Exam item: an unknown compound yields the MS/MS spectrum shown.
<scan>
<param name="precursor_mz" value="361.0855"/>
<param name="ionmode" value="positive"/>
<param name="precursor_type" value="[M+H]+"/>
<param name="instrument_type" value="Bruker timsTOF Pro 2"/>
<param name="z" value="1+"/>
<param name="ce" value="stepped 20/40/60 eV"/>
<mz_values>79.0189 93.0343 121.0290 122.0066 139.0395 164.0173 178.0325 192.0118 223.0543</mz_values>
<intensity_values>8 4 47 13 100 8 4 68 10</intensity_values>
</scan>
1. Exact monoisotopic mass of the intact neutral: 360.0780
2. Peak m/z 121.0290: C7H5O2+
3. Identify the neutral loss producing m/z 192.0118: C8H11NO3
4. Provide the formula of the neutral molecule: C17H16N2O5S
5. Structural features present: carboxylic acid, amide, lactam, thioether, benzene ring, furan
6. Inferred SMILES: Cc1oc(CN(C)C(=O)c2ccc3c(c2)NC(=O)CS3)cc1C(=O)O
